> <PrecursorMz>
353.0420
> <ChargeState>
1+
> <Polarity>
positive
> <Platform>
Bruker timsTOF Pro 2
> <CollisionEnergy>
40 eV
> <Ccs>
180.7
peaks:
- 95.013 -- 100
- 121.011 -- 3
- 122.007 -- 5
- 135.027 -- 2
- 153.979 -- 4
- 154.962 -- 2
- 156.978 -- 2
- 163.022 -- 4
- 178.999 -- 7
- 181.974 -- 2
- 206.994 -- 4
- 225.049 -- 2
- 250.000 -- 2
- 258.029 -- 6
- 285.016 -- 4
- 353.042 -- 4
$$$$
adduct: [M+H]+
formula: C18H12N2O2S2
rdbe: 14
groups: amide; benzene ring; furan; thiophene; thiazole
smiles: O=C(Nc1sc(-c2ccccc2)nc1-c1cccs1)c1ccco1
name: N-[2-phenyl-4-(thiophen-2-yl)-1,3-thiazol-5-yl]furan-2-carboxamide
